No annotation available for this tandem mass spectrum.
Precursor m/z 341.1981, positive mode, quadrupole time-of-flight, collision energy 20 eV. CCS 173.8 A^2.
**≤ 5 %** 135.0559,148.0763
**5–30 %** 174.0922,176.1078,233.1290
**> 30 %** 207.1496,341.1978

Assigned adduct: [M+H]+. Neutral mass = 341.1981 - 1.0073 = 340.1908 Da.
Of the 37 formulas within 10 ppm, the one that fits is C19H24N4O2 (+2.6 ppm, RDBE 10).
Peak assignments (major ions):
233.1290 C13H17N2O2+, loss of C6H8N2
207.1496 C12H19N2O+, loss of C7H6N2O
176.1078 C11H14NO+, loss of C8H11N3O
174.0922 C11H12NO+, loss of C8H13N3O
135.0559 C7H7N2O+, loss of C12H18N2O
For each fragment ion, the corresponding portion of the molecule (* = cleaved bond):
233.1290 *C(=O)N(C)CC1CN(CC)c2ccccc2O1
207.1496 *N(C)CC1CN(CC)c2ccccc2O1
176.1078 *CC1CN(CC)c2ccccc2O1
174.0922 *CC1CN(CC)c2ccccc2O1
Result: 3-[(4-ethyl-3,4-dihydro-2H-1,4-benzoxazin-2-yl)methyl]-3-methyl-1-[(pyridin-3-yl)methyl]urea | C19H24N4O2 | c1ncccc1CNC(=O)N(C)CC1CN(CC)c2ccccc2O1
